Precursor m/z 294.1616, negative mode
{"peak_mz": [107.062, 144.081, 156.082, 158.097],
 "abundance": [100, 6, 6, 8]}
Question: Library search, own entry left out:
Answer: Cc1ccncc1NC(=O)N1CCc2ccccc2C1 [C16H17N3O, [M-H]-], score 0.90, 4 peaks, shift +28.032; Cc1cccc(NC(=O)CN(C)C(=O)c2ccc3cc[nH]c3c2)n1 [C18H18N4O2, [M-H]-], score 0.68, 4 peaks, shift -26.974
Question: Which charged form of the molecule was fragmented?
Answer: [M-H]-
Question: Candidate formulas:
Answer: C10H23ClFN7 (+0.4 ppm), C18H21N3O (+1.4 ppm), C8H19F2N9O (+2.8 ppm), C13H21F4N3 (+5.8 ppm); 15 CHNOPSFCl formulas within 10 ppm
Question: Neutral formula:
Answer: C18H21N3O
Question: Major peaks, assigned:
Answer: 158.097 C11H12N-; 156.082 C11H10N-; 144.081 C10H10N-; 107.062 C6H7N2-
Question: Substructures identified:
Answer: urea; benzene ring; pyridine
Question: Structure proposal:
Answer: C(=O)(Nc1ccnc(C)c1)N1CCc2cc(C)cc(C)c2C1
Question: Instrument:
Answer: Bruker timsTOF Pro 2
Question: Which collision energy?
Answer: 60 eV
Question: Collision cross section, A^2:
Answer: 181.9
